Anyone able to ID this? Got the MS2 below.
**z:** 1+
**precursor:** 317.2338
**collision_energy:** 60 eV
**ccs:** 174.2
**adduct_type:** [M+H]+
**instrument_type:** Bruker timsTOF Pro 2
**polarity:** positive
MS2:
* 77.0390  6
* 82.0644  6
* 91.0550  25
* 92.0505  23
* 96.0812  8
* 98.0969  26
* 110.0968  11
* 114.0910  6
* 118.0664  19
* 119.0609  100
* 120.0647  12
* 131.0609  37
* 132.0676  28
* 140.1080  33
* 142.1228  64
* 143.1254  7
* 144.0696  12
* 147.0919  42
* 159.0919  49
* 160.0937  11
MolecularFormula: C18H28N4O
Annotated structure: CCn1c(CNCC2CCN(CCO)CC2)nc2ccccc21
